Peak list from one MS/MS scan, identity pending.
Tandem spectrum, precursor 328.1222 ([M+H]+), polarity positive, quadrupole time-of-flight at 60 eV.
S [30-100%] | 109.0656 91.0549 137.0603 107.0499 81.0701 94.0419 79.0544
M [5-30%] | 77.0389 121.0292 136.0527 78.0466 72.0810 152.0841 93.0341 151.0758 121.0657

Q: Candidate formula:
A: C15H21NO5S
Q: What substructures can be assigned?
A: amide, sulfone, methoxy, benzene ring
Q: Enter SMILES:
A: COc1cc(C)c(S(=O)(=O)CC(=O)N(C)C2CC2)cc1OC
